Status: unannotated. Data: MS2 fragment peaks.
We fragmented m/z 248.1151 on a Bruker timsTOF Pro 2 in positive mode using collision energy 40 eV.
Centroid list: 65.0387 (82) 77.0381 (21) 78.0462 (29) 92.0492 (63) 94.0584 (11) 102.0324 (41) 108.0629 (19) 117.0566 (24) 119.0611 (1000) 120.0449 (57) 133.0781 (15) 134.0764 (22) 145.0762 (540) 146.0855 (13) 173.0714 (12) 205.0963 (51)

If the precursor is [M+H]+, then M = 248.1151 - 1.0073 = 247.1078 Da.
Within 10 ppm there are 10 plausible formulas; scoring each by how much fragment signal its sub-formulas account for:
C6H16F3N5S -0.1 ppm, 57%
C11H13N5O2 +3.6 ppm, 98%
C6H14ClN9 +7.1 ppm, 65%
C6H13F4N5O +8.9 ppm, 61%
Discriminating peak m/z 102.0324: C11H13N5O2 explains as C7H4N+; C6H14ClN9 has no candidate.
Assigned: C11H13N5O2; ppm error +3.6; rings + double bonds 8.
The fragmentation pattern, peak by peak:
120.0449 C7H6NO+, loss of C4H8N4O
102.0324 C7H4N+, loss of C4H10N4O2
92.0492 C6H6N+, loss of C5H8N4O2
Cleaved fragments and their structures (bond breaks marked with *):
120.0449 *C(=O)Nc1ccc(*)cc1
92.0492 *Nc1ccc(*)cc1
Taken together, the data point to COC(C)C(=O)Nc1ccc(-c2nnn[nH]2)cc1 (C11H13N5O2).
